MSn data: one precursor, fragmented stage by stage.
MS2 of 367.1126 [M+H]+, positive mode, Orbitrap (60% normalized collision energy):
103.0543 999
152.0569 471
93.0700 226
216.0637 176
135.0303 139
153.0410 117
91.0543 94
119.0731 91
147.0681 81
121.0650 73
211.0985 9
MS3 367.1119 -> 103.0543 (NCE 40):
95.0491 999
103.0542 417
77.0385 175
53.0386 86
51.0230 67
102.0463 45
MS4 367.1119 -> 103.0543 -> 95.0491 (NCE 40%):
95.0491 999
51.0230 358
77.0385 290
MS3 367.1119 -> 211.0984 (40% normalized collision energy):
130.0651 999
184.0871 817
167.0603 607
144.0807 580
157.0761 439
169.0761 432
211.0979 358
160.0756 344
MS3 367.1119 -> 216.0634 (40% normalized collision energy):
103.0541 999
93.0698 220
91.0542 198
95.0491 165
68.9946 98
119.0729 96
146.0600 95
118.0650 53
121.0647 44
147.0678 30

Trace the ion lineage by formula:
C15H14F3N6O2+ -(C7H7F3N6O2)-> C8H7+
C15H14F3N6O2+ -(C3H3F3N2O2)-> C12H11N4+
C15H14F3N6O2+ -(C5H5N5O)-> C10H9F3NO+
1. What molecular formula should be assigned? C15H13F3N6O2
2. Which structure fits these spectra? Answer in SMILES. Nc1nc(OCc2ccc(CNC(=O)C(F)(F)F)cc2)c2[nH]cnc2n1
